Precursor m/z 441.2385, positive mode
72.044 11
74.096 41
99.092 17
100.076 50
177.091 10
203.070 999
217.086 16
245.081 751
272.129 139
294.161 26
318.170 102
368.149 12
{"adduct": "[M+H]+", "candidate_formulas": "C25H32N2O5 (+0.2 ppm), C20H41ClN2O2S2 (+3.2 ppm), C23H37O6P (-3.5 ppm), C20H33ClF4N4 (-4.0 ppm); 50 CHNOPSFCl formulas within 5 ppm", "formula": "C25H32N2O5", "groups": "amide, lactam, methoxy, benzene ring", "smiles": "CCN(CC)C(=O)C1CCC(=O)N(c2ccc(OC)cc2)C1c1ccc(OC)c(OC)c1", "instrument": "Orbitrap ID-X", "collision_energy": "NCE 30%"}
